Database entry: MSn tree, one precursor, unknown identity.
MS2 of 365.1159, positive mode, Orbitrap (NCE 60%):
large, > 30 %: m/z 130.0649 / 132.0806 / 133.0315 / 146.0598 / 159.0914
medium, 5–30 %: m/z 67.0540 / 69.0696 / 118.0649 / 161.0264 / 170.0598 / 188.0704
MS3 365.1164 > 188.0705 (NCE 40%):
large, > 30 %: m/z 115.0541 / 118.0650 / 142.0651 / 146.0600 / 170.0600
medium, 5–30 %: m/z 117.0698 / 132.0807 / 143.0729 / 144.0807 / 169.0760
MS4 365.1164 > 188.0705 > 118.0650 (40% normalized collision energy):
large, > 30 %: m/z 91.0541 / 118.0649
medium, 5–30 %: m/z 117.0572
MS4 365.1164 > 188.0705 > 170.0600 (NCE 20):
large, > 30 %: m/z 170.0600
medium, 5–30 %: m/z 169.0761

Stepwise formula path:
C17H21N2O5S+ -(C6H11NO3S)-> C11H10NO2+ -(C3H2O2)-> C8H8N+
C17H21N2O5S+ -(C6H11NO3S)-> C11H10NO2+ -(H2O)-> C11H8NO+
Give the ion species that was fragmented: [M+H]+
What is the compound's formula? C17H20N2O5S
Please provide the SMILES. O=C(CC1CCS(=O)(=O)C1)NC(Cc1c[nH]c2ccccc12)C(=O)O
